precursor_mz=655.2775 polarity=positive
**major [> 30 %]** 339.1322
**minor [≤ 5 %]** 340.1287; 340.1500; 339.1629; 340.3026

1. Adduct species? [2M+Na]+
2. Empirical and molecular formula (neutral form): C17H20N2O4
3. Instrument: Bruker timsTOF Pro 2
4. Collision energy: 20 eV
5. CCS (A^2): 245.4
